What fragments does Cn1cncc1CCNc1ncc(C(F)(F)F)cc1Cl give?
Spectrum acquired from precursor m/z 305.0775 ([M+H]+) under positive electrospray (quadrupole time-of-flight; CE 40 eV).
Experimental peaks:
"Product m/z","Int."
"109.0769","1000"
"96.0689","135"
"209.0097","76"
"95.0612","62"
"97.0765","53"
"68.0500","46"
"82.0656","25"
CCS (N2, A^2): 163.9
